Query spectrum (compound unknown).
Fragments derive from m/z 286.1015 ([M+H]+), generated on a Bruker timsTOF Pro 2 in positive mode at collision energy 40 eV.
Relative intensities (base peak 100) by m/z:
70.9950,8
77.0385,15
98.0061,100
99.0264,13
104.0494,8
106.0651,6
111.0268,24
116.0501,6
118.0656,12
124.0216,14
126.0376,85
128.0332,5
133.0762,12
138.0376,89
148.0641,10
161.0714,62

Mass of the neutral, [M+H]+ basis: 286.1015 - 1.0073 = 285.0942 Da
At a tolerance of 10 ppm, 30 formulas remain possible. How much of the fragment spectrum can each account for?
C15H15N3OS +2.2 ppm, 99%
C8H12FN9S +7.7 ppm, 99%
C12H19N3OS2 -9.6 ppm, 99%
The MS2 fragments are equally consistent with C15H15N3OS and with C8H12FN9S; C15H15N3OS is the formula (+2.2 ppm, RDBE 10).
Main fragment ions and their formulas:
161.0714 C9H9N2O+, loss of C6H7NS
138.0376 C7H8NS+, loss of C8H8N2O
126.0376 C6H8NS+, loss of C9H8N2O
98.0061 C4H4NS+, loss of C11H12N2O
77.0385 C6H5+, loss of C9H11N3OS; phenyl
Fragment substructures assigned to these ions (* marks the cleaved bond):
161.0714 *CNc1cccc2c1CNC2=O
138.0376 *Cc1scnc1C1CC1
126.0376 *c1scnc1C1CC1
98.0061 *Cc1scnc1*
Solution: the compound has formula C15H15N3OS and SMILES O=C1NCc2c(NCc3scnc3C3CC3)cccc21.
